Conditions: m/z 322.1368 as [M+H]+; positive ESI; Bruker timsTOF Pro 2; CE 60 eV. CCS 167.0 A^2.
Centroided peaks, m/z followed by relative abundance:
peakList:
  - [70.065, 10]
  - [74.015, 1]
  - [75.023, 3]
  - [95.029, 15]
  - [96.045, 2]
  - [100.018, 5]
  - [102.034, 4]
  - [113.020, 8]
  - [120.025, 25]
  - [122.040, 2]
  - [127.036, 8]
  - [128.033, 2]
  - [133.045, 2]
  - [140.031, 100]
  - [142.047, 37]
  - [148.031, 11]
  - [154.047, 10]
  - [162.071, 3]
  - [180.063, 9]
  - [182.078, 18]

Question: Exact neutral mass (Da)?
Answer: 321.1289
Question: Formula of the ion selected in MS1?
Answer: C16H18F2N3O2+
Question: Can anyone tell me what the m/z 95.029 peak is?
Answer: C6H4F+
Question: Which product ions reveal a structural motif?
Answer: 70.065 = pyrrolinium (proline/pyrrolidine immonium)
Question: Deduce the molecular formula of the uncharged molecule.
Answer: C16H17F2N3O2
Question: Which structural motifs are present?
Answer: imide, aniline nitrogen, urea, benzene ring, pyrrolidine, aryl fluoride
Question: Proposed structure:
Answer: O=C1C2CCCN2C(=O)N1C1CCN(c2c(F)cccc2F)C1
Question: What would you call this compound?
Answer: (7aS)-2-[1-(2,6-difluorophenyl)pyrrolidin-3-yl]-hexahydro-1H-pyrrolo[1,2-c]imidazole-1,3-dione
